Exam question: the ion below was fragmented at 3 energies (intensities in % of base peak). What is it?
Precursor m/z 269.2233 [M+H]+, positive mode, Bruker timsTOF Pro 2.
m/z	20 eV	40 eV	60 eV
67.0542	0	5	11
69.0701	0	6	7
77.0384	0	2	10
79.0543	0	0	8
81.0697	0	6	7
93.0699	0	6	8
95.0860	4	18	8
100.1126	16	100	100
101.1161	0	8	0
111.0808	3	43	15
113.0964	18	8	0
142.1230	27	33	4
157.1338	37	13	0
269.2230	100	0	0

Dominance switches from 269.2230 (C15H29N2O2+) to 100.1126 (C6H14N+) across the collision energy range.
formula	C15H28N2O2
smiles	CC1CCN(C(=O)CNC(C)C2CCOCC2)CC1
